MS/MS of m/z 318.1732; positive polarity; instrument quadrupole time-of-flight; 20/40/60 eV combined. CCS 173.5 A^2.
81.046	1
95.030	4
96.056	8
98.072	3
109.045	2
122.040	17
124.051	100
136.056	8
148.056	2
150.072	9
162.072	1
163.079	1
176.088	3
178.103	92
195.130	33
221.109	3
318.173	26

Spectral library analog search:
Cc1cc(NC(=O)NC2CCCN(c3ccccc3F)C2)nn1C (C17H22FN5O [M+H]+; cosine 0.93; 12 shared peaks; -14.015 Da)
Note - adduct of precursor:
[M+H]+
Mass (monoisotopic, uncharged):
317.1652
Possible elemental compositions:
C18H24ClN3 (+0.2 ppm), C16H20FN5O (+2.3 ppm), C12H25F2NO6 (+2.9 ppm), C12H26ClF2N3O2 (-7.1 ppm), C10H25ClFN5O3 (+9.2 ppm); 23 CHNOPSFCl formulas within 10 ppm
Formula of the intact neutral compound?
C16H20FN5O
Determine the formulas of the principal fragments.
195.130 C11H16FN2+, 178.103 C11H13FN+, 150.072 C9H9FN+, 124.051 C5H6N3O+, 122.040 C7H5FN+
Rings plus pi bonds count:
9
Assigned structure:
Cn1ccc(NC(=O)NC2CCCN(c3ccccc3F)C2)n1
